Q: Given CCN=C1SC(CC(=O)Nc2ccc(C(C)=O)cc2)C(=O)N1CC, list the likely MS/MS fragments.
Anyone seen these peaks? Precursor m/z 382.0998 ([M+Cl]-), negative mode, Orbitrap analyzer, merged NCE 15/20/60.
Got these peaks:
- DOMINANT: 346.1219 [C17H20N3O3S-]; 248.0376 [C12H10NO3S-]; 131.0641
- INTERMEDIATE: 214.0500 [C12H8NO3-]; 134.0604; 98.0605 [C5H8NO-]
- MINOR: 61.9877
